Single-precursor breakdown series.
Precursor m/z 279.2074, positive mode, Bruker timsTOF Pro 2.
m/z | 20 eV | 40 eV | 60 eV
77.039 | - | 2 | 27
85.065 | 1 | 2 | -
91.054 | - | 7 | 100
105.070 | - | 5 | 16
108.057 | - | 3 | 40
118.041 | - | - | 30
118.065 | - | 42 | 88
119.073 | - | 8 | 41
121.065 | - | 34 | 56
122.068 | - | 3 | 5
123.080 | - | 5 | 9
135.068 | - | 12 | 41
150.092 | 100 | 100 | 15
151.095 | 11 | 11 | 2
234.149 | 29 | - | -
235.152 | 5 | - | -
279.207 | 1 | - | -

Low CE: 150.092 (C9H12NO+) most intense. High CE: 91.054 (C7H7+) most intense.
- What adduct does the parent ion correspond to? [M+H]+
- Annotate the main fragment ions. 234.149 C14H20NO2+; 150.092 C9H12NO+; 121.065 C8H9O+; 119.073 C8H9N+; 118.065 C8H8N+; 118.041 C8H6O+; 108.057 C7H8O+; 105.070 C8H9+
- So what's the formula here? C16H26N2O2
- Compound: N-[2-(dimethylamino)-2-(2-methoxyphenyl)ethyl]pentanamide
- Candidate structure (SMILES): C(NC(=O)CCCC)C(c1ccccc1OC)N(C)C
